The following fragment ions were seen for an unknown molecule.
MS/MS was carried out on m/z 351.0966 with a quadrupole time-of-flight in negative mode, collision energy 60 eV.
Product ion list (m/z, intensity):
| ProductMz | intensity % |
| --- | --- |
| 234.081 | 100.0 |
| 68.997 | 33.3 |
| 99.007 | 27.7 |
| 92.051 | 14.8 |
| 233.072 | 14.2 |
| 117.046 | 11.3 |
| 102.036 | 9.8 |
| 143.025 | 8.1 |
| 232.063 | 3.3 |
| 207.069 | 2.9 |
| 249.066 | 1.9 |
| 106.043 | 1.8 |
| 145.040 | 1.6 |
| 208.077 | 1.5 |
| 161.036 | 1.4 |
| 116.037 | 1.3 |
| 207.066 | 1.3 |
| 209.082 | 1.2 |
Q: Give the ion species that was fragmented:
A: [M-H]-
Q: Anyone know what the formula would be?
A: C17H15F3N2O3
Q: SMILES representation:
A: NC(=O)c1ccccc1NC(=O)c1ccc(COCC(F)(F)F)cc1
Q: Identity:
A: 2-{4-[(2,2,2-trifluoroethoxy)methyl]benzamido}benzamide
